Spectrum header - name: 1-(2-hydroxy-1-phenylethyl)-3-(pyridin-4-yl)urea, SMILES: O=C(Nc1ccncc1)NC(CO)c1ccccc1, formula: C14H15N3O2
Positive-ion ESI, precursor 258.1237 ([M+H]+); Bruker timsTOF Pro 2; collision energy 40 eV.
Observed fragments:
above 30% of base peak:
95.061
5-30%:
121.040,78.034
below 5%:
103.055
CCS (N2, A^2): 163.9
